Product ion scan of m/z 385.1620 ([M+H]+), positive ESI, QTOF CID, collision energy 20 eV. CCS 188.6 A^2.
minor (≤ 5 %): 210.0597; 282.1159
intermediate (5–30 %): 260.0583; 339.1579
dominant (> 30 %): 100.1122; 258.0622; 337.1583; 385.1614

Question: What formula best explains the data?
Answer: C18H28N2O3S2
Question: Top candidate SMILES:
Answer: CSCCC(NS(=O)(=O)c1ccc(C)cc1)C(=O)N1CCC(C)CC1
Question: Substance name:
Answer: 4-methyl-N-[1-(4-methylpiperidin-1-yl)-4-(methylsulfanyl)-1-oxobutan-2-yl]benzene-1-sulfonamide
